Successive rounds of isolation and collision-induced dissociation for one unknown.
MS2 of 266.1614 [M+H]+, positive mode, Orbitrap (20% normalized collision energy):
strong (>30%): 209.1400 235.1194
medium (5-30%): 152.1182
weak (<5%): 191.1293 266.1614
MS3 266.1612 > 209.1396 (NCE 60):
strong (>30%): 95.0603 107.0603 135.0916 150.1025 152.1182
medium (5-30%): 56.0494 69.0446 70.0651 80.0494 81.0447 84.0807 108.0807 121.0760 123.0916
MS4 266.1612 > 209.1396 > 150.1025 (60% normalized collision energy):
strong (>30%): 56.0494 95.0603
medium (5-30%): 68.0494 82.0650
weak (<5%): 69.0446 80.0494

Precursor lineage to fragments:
C12H20N5O2+ -(C2H3NO)-> C10H17N4O+ -(C2H5NO)-> C8H12N3+
1. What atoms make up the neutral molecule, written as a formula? C12H19N5O2
2. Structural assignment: CNC(=O)NCC(=O)N1CCC(c2cnc[nH]2)CC1
